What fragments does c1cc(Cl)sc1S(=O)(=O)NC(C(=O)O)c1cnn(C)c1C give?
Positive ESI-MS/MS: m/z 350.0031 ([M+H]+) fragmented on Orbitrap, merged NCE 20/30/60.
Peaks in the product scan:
[153.0655] 100; [97.0757] 57; [350.0023] 41; [56.0492] 33; [124.0866] 26; [108.0678] 23
[125.0707] 22; [110.0710] 18; [107.0601] 14; [180.9177] 14; [80.0492] 13; [82.0648] 11
